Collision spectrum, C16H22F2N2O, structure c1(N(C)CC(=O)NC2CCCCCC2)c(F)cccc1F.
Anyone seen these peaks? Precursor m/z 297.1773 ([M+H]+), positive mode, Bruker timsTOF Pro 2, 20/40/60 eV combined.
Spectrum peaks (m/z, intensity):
156.063 : 100%
297.178 : 9%
109.046 : 5%
140.031 : 5%
141.039 : 4%
128.032 : 3%
127.036 : 2%
